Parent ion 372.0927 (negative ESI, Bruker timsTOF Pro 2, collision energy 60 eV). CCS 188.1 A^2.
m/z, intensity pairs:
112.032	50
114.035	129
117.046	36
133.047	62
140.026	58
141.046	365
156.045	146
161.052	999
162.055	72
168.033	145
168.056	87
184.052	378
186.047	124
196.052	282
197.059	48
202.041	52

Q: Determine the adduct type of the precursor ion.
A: [M-H]-
Q: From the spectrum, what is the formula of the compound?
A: C19H17ClFN3O2
Q: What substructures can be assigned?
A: amide, alcohol, benzene ring, pyrazole, aryl fluoride, aryl chloride
Q: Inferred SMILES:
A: O=C(NCC(CO)c1ccc(Cl)cc1)c1c[nH]nc1-c1ccccc1F
Q: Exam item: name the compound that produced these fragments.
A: N-[2-(4-chlorophenyl)-3-hydroxypropyl]-3-(2-fluorophenyl)-1H-pyrazole-4-carboxamide
